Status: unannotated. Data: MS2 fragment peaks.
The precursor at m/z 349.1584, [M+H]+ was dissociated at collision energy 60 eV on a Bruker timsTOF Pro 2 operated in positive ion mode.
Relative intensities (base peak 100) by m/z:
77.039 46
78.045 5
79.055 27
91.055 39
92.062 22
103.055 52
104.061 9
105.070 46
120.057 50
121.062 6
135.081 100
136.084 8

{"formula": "C18H24N2O3S", "smiles": "c1(C)ccc(CN(C)C(C)c2ccc(S(N)(=O)=O)cc2)cc1OC"}
